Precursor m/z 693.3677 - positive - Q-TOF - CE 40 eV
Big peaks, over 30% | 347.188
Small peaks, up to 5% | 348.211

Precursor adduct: [2M+H]+
Exact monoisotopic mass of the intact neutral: 346.1805
What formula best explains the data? C18H23FN4O2
State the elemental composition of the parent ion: C36H47F2N8O4+
What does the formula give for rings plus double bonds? 9
